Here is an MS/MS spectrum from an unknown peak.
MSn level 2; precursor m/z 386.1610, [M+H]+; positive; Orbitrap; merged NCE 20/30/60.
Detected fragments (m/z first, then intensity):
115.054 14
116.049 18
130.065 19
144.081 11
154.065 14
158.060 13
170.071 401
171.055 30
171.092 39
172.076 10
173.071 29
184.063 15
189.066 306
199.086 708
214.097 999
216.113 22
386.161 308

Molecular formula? C22H19N5O2. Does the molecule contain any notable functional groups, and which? amide, benzene ring, pyrazole. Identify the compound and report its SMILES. O=C(NCCn1nc(-c2ccccc2)ccc1=O)c1cc(-c2ccccc2)n[nH]1.
